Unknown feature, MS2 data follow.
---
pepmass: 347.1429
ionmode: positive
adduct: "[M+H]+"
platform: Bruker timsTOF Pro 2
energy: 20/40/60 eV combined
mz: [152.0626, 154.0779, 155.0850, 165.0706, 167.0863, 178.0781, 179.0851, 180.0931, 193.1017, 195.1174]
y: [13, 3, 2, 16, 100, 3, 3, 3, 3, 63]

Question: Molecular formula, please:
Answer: C18H22N2O3S
Question: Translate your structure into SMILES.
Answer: CNS(=O)(=O)CC(=O)NC(C)Cc1ccc(-c2ccccc2)cc1
